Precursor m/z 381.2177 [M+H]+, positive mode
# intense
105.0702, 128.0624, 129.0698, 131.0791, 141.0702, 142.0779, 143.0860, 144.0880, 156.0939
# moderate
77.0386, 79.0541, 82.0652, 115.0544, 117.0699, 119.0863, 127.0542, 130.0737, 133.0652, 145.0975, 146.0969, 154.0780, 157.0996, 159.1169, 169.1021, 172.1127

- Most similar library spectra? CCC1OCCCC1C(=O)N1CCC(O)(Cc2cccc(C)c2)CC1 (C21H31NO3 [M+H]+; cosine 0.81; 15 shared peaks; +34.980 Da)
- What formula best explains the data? C23H28N2O3
- Precursor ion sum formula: C23H29N2O3+
- Assign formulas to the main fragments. 143.0860 C11H11+, 142.0779 C11H10+, 129.0698 C10H9+, 128.0624 C10H8+, 105.0702 C8H9+
- Suggested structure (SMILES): Cc1cccc(CC2(O)CCN(C(=O)NCC3COc4ccccc43)CC2)c1
- So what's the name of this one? N-[(2,3-dihydro-1-benzofuran-3-yl)methyl]-4-hydroxy-4-[(3-methylphenyl)methyl]piperidine-1-carboxamide
- Instrument: Bruker timsTOF Pro 2
- CE: 60 eV
- Collision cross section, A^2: 192.2
